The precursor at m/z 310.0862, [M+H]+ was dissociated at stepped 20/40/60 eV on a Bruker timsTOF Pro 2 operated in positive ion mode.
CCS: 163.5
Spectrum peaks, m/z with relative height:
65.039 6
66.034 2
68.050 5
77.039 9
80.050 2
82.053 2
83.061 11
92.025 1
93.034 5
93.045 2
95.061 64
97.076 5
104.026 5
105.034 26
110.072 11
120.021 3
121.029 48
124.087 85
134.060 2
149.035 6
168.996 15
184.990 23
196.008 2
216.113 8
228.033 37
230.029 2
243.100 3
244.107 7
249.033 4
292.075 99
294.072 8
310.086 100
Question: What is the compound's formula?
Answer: C13H15N3O4S
Question: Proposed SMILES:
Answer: CN(Cc1cnn(C)c1)S(=O)(=O)c1cccc(C(=O)O)c1
